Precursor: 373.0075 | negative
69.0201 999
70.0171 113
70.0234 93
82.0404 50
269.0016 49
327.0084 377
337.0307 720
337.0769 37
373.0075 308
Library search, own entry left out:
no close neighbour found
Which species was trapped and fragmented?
[M+Cl]-
What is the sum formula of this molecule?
C13H15BrN4O2
Groups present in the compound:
amide, methoxy, benzene ring, aryl bromide
Give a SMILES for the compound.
COc1cc(Br)cc(C(=O)NCCn2cnnc2C)c1
MS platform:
Orbitrap ID-X
Energy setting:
NCE 15%
